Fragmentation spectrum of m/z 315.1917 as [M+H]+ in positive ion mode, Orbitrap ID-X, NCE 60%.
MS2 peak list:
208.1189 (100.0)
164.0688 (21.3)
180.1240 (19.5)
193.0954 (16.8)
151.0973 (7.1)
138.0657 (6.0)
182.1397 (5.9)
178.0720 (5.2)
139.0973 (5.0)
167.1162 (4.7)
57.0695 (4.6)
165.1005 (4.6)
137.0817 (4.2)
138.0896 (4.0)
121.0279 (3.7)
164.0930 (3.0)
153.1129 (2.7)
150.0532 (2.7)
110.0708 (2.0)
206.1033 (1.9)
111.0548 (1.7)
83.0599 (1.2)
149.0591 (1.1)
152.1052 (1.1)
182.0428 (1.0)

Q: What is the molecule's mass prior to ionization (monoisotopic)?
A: 314.1855
Q: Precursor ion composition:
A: C16H23N6O+
Q: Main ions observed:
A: 208.1189 C9H14N5O+, 193.0954 C8H11N5O+, 182.1397 C8H16N5+, 180.1240 C8H14N5+, 178.0720 C7H8N5O+, 164.0688 C7H8N4O+, 151.0973 C7H11N4+, 139.0973 C6H11N4+
Q: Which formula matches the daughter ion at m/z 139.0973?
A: C6H11N4+
Q: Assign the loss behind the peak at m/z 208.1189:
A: C7H9N
Q: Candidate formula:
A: C16H22N6O
Q: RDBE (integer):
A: 9
Q: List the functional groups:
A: aniline nitrogen, urea, benzene ring, pyrimidine
Q: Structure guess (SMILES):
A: Cc1ccccc1NC(=O)Nc1cnc(N(C)C)nc1N(C)C
